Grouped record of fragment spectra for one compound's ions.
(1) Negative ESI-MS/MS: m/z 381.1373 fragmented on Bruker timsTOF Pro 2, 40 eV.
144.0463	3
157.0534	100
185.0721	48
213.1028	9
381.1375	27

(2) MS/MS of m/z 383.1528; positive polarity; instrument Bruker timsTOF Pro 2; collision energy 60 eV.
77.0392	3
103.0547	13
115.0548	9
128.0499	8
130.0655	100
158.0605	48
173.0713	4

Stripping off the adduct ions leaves 382.1446 from 381.1373 as [M-H]-; 382.1455 from 383.1528 as [M+H]+.
1. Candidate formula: C22H23ClN2O2
2. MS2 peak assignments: from the [M-H]- precursor, 213.1028 C13H13N2O-, 185.0721 C11H9N2O-, 144.0463 C9H6NO-
3. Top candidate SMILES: CC1(C)COC(c2ccccc2Cl)CN1Cc1cc2ccccc2[nH]c1=O
